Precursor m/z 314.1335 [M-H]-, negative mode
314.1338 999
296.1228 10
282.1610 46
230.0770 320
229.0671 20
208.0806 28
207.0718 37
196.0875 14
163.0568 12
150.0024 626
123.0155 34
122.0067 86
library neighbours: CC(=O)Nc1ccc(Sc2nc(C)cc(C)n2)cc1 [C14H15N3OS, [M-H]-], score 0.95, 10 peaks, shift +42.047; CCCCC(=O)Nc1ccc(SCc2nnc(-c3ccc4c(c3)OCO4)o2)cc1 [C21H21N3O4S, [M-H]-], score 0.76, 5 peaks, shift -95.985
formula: C17H21N3OS
smiles: CCC(C)C(=O)Nc1ccc(Sc2nc(C)cc(C)n2)cc1
instrument: Bruker timsTOF Pro 2
collision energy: 20/40/60 eV combined
ccs: 187.4
